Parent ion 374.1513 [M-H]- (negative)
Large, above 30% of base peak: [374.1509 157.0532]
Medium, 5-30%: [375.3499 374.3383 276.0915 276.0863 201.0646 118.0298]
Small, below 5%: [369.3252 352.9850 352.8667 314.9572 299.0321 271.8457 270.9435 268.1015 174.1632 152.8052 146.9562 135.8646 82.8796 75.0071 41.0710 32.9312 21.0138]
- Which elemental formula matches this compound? C22H21N3O3
- Formula, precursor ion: C22H20N3O3-
- Canonical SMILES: C1CC1NC(=O)c1cccc(NC(=O)c2cc3cc(OC)ccc3nc2C)c1
- Proposed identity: N-[3-(cyclopropylcarbamoyl)phenyl]-6-methoxy-2-methylquinoline-3-carboxamide
- Instrument: Bruker timsTOF Pro 2
- CE: 20/40/60 eV combined
- CCS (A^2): 207.4
